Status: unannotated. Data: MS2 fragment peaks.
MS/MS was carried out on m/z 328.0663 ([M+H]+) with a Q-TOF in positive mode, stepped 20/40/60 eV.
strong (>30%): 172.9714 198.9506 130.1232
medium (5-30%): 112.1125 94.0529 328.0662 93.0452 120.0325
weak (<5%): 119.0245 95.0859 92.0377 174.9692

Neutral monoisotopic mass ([M+H]+): 328.0663 - 1.0073 = 327.0590 Da
Elemental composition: C13H18BrN3O2, +2.4 ppm, RDBE 6.
The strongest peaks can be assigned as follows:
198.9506 C6H4BrN2O+, loss of C7H15NO
172.9714 C5H6BrN2+, loss of C8H13NO2
130.1232 C7H16NO+, loss of C6H3BrN2O
120.0325 C6H4N2O+, loss of C7H15BrNO
112.1125 C7H14N+, loss of C6H5BrN2O2
94.0529 C5H6N2+, loss of C8H13BrNO2
93.0452 C5H5N2+, loss of C8H14BrNO2
These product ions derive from CC(C)(O)CN(C(=O)Nc1ccncc1Br)C1CC1, molecular formula C13H18BrN3O2.
